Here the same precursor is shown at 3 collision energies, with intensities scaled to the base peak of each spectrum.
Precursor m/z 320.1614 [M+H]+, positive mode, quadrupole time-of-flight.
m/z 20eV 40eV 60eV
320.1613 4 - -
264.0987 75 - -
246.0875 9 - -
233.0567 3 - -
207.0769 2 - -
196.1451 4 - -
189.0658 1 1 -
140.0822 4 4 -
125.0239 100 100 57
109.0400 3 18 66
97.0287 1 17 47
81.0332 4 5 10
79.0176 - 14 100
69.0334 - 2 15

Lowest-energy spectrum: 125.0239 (C6H5O3+) on top. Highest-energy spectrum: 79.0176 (C5H3O+) on top.
{"fragments": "264.0987 C12H14N3O4+, 125.0239 C6H5O3+, 109.0400 C5H5N2O+, 97.0287 C5H5O2+, 79.0176 C5H3O+, 69.0334 C4H5O+", "formula": "C16H21N3O4", "smiles": "Cc1cc(C(=O)N(C)Cc2ccc(C(=O)O)o2)nn1C(C)(C)C"}
